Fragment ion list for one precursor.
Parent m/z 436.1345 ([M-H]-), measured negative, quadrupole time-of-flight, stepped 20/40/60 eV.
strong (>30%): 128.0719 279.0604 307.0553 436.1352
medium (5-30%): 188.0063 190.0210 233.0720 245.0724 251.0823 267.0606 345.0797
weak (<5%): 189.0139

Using [M-H]-, the arithmetic 436.1345 + 1.0073 gives 437.1418 Da for M.
Taking C23H23N3O4S from the 209 candidates at 10 ppm (+1.9 ppm error, RDBE 14).
Fragment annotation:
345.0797 C16H15N3O4S-, loss of C7H7
307.0553 C17H11N2O2S-, loss of C6H11NO2
279.0604 C16H11N2OS-, loss of C7H11NO3
267.0606 C15H11N2OS-, loss of C8H11NO3
233.0720 C15H9N2O-, loss of C8H13NO3S
190.0210 C9H6N2OS-, loss of C14H16NO3
189.0139 C9H5N2OS-, loss of C14H17NO3
188.0063 C9H4N2OS-, loss of C14H18NO3
128.0719 C6H10NO2-, loss of C17H12N2O2S
Suggested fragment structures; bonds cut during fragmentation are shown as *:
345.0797 *n1c(SCC(=O)N2CCC(C(=O)O)CC2)nc2ccccc2c1=O
307.0553 *C(=O)CSc1nc2ccccc2c(=O)n1Cc1ccccc1
279.0604 *CSc1nc2ccccc2c(=O)n1Cc1ccccc1
267.0606 *Sc1nc2ccccc2c(=O)n1Cc1ccccc1
In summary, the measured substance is O=C(O)C1CCN(C(=O)CSc2nc3ccccc3c(=O)n2Cc2ccccc2)CC1, of composition C23H23N3O4S.
